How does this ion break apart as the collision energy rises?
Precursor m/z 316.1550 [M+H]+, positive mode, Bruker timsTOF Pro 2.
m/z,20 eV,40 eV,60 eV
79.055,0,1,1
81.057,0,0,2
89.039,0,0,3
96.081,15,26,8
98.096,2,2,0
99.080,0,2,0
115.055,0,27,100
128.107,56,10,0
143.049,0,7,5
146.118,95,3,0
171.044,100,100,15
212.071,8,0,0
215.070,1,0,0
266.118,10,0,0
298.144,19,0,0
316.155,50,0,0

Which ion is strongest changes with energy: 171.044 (C11H7O2+) at the low end, 115.055 (C9H7+) at the high end.
{"fragments": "298.144 C18H20NO3+; 266.118 C17H16NO2+; 171.044 C11H7O2+; 146.118 C7H16NO2+; 128.107 C7H14NO+; 115.055 C9H7+; 96.081 C6H10N+", "formula": "C18H21NO4", "smiles": "COCC1(O)CCN(C(=O)c2cc3ccccc3cc2O)CC1"}
